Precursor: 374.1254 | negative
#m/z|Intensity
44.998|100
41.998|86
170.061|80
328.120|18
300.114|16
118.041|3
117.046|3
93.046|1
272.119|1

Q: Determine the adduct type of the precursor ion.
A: [M+HCOO]-
Q: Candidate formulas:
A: C19H15N5O (-1.4 ppm), C10H21ClFN5O4 (+1.8 ppm), C11H17ClFN9 (-2.3 ppm), C12H21F2NO7 (-4.3 ppm), C10H23N3O7S (+4.6 ppm); 22 CHNOPSFCl formulas within 5 ppm
Q: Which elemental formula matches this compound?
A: C19H15N5O
Q: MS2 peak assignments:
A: 328.120 C19H14N5O-, 170.061 C11H8NO-, 41.998 CNO-
Q: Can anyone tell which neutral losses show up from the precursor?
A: CH2O2 (formic acid from the adduct) to 328.120
Q: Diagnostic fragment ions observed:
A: 41.998 = cyanate
Q: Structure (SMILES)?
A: O=C(NCc1cn(-c2cccnc2)nn1)c1cccc2ccccc12
Q: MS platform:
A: Orbitrap ID-X, MSn scans merged into one pseudo-MS2
Q: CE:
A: stepped or merged NCE 15/20/40/60
